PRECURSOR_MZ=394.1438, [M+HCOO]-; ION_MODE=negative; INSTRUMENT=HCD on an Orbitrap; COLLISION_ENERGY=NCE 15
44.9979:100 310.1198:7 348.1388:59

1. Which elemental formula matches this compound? C17H23N3O3S
2. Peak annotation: 348.1388 C17H22N3O3S-
3. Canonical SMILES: Cc1nn(C)c(C)c1S(=O)(=O)N1CCC(c2ccc(O)cc2)CC1
4. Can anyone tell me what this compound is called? 4-{1-[(1,3,5-trimethyl-1H-pyrazol-4-yl)sulfonyl]piperidin-4-yl}phenol
